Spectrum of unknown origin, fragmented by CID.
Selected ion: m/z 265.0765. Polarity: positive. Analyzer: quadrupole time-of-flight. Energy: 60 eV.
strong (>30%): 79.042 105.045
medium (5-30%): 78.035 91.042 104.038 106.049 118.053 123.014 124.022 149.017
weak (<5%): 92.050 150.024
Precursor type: [M+H]+. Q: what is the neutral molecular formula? C11H12N4O2S. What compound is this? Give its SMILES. COC(=O)C(C)Sc1n[nH]c(-c2cccnc2)n1. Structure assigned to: methyl 2-{[5-(pyridin-3-yl)-1H-1,2,4-triazol-3-yl]sulfanyl}propanoate.
